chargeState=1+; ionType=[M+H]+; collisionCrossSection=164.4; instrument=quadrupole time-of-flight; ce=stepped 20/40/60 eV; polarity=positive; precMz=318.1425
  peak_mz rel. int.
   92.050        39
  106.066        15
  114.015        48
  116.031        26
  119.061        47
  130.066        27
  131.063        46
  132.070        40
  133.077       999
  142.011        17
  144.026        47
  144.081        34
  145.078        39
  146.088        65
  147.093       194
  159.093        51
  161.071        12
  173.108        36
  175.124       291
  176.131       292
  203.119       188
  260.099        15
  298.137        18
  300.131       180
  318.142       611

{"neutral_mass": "317.1340", "precursor_ion": "C17H18F2N3O+", "fragments": "300.131 C17H16F2N3+; 203.119 C12H15N2O+; 176.131 C11H16N2+; 144.026 C6H4F2NO+; 133.077 C8H9N2+; 114.015 C5H2F2N+", "neutral_losses": "H2O (water) to 300.131", "formula": "C17H17F2N3O", "rdbe": "10", "groups": "amide, aniline nitrogen, benzene ring, pyridine, aryl fluoride", "smiles": "CC1CN(C)c2ccccc2N(C(=O)c2ncc(F)cc2F)C1"}
